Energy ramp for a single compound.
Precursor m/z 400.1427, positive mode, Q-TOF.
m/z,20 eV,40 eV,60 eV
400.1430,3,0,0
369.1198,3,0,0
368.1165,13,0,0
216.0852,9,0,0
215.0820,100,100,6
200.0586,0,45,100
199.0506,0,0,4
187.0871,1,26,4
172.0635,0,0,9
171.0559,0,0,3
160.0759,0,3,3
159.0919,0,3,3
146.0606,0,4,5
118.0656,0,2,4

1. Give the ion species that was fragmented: [M+H]+
2. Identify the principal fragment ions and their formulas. 368.1165 C20H19ClN3O2+, 215.0820 C12H11N2O2+, 187.0871 C11H11N2O+
3. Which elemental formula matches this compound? C21H22ClN3O3
4. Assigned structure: COc1ccccc1-c1nn(C)cc1C(=O)NCC(OC)c1ccccc1Cl
